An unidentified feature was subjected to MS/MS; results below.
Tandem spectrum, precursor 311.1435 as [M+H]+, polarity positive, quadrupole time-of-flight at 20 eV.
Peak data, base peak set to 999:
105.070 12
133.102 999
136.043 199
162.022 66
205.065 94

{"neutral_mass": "310.1351", "precursor_ion": "C15H23N2O3S+", "fragments": "162.022 C5H8NO3S+, 136.043 C4H10NO2S+, 133.102 C10H13+", "formula": "C15H22N2O3S", "rdbe": "6", "groups": "sulfone; urea; benzene ring", "smiles": "Cc1ccc(C)c(C(C)NC(=O)N2CCS(=O)(=O)CC2)c1"}
